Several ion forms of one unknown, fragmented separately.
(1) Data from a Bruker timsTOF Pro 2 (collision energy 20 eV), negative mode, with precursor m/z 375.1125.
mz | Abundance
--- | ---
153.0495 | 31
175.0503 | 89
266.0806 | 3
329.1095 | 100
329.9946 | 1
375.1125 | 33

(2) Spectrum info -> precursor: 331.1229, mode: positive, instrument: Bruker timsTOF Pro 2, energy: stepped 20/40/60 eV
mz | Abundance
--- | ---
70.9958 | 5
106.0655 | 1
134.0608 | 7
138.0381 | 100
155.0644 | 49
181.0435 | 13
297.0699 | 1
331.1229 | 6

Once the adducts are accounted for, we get 330.1143 from 375.1125 as [M+HCOO]-; 330.1156 from 331.1229 as [M+H]+.
Q: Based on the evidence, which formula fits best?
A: C16H18N4O2S
Q: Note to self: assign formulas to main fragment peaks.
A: from the [M+H]+ precursor, 181.0435 C8H9N2OS+; 155.0644 C7H11N2S+; 138.0381 C7H8NS+; 134.0608 C8H8NO+
Q: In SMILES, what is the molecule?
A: NC(=O)c1cccc(CNC(=O)NCc2csc(C3CC3)n2)c1
